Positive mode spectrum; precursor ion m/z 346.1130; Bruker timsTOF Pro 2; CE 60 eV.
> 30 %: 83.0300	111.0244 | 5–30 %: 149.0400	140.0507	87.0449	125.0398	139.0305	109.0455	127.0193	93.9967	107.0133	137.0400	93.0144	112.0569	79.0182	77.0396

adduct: [M+H]+
neutral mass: 345.1046
candidate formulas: C10H24ClN5O2S2 (-0.8 ppm), C10H15F4N5O4 (-0.8 ppm), C11H16F5N5S (+3.1 ppm), C15H20FNO5S (+3.2 ppm); 72 CHNOPSFCl formulas within 10 ppm
formula: C15H20FNO5S
diagnostic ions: 109.0455 = fluorobenzyl
smiles: CN(C1CCC1)S(=O)(=O)c1ccc(OCCCC(=O)O)c(F)c1
